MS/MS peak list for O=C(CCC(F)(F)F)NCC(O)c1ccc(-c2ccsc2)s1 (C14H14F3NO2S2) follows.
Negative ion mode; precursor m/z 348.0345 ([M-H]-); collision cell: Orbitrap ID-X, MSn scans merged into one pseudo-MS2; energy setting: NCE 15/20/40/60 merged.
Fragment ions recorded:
41.9982 (56), 50.0033 (9), 56.9798 (15), 78.0345 (10), 94.0294 (61), 112.0200 (37), 122.0242 (44), 142.0302 (100), 162.0360 (70), 164.9826 (15), 182.0418 (80), 328.0258 (11)
